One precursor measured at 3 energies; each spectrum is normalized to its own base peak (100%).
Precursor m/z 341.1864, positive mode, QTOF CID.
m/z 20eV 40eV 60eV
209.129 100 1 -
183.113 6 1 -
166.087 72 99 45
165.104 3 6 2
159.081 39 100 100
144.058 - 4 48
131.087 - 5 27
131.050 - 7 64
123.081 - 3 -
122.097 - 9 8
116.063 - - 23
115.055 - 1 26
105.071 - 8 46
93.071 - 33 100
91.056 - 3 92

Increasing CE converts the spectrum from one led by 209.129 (C11H17N2O2+) to one led by 93.071 (C7H9+).
Adduct: [M+H]+
Fragments: 209.129 C11H17N2O2+, 166.087 C9H12NO2+, 159.081 C11H11O+, 144.058 C10H8O+, 131.087 C10H11+, 131.050 C9H7O+, 116.063 C9H8+, 115.055 C9H7+
Formula: C20H24N2O3
Smiles: Cc1c(C(C)NC(=O)N2CC3CC4CC3C2C4O)oc2ccccc12
